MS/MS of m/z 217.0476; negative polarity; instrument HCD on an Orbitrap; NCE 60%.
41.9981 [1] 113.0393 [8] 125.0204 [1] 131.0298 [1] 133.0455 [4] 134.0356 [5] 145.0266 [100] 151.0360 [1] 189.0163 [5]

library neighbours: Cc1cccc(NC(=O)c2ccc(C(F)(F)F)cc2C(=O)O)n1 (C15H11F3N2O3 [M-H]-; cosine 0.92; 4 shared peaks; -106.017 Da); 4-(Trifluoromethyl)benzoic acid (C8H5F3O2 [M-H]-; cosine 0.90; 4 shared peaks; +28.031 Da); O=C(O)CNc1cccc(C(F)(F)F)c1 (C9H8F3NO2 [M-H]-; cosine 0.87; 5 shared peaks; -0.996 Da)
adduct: [M-H]-
neutral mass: 218.0555
formula: C10H9F3O2
precursor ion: C10H8F3O2-
fragments: 145.0266 C7H4F3-; 133.0455 C9H6F-; 113.0393 C9H5-
smiles: O=C(O)CCc1ccc(C(F)(F)F)cc1
